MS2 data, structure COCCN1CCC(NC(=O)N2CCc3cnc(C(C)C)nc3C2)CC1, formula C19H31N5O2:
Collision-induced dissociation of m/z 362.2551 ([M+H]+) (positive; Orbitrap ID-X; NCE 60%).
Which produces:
55.0542, 15.8 <C4H7+>
56.0494, 16.3 <C3H6N+>
58.0651, 19.9 <C3H8N+>
59.0491, 23.2 <C3H7O+>
82.0650, 9.9 <C5H8N+>
84.0806, 22.8 <C5H10N+>
88.0755, 16.7 <C4H10NO+>
110.0963, 26.1 <C7H12N+>
142.1225, 28.9 <C8H16NO+>
153.1021, 100.0 <C8H13N2O+>
185.1283, 23.7 <C9H17N2O2+>
204.1130, 21.9 <C11H14N3O+>
